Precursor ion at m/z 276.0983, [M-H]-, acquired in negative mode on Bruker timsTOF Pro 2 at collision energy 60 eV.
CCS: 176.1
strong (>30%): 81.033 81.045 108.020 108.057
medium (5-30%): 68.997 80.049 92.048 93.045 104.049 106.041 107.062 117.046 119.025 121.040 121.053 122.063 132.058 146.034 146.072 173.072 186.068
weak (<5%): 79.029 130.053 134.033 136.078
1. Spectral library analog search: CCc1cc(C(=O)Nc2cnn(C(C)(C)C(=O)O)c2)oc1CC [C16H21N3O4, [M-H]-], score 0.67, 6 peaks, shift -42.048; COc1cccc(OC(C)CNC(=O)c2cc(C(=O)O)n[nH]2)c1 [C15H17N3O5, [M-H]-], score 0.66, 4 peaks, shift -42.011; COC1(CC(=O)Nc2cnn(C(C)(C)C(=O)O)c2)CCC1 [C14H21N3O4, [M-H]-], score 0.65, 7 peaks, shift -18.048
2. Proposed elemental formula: C13H15N3O4
3. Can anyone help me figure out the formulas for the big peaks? 108.057 C5H6N3-, 108.020 C4H2N3O-, 107.062 C6H7N2-, 81.033 C5H5O-, 80.049 C5H6N-
4. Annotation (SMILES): Cc1cc(C(=O)Nc2cnn(C(C)(C)C(=O)O)c2)co1
5. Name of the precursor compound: 2-methyl-2-[4-(5-methylfuran-3-amido)-1H-pyrazol-1-yl]propanoic acid
